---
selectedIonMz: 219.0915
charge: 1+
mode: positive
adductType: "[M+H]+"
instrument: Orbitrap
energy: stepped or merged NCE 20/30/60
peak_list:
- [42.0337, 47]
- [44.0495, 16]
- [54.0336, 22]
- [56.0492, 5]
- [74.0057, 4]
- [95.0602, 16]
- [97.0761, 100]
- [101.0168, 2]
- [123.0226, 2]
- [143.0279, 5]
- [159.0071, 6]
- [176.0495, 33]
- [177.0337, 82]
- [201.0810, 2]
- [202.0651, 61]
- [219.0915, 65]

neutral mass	218.0837
formula	C7H14N4O2S
groups	primary amine; sulfonamide; imidazole
smiles	Cc1nc(S(=O)(=O)NCCN)cn1C
